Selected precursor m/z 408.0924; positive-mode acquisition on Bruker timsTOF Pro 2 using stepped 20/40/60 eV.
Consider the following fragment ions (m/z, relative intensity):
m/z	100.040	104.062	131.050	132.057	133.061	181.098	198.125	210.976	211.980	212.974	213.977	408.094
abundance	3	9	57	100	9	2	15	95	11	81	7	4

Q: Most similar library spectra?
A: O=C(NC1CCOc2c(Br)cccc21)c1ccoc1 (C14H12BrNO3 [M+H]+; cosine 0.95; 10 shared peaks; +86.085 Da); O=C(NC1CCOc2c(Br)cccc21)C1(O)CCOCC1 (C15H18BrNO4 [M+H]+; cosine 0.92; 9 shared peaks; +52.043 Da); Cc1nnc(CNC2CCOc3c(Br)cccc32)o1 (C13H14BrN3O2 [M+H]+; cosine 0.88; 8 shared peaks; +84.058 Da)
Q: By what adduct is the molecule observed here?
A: [M+H]+
Q: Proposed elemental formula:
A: C18H22BrN3O3
Q: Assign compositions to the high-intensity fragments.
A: 210.976 C9H8BrO+, 132.057 C7H6N3+, 131.050 C9H7O+
Q: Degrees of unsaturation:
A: 9
Q: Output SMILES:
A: CC(C)(C)c1noc(CCC(=O)NC2CCOc3c(Br)cccc32)n1
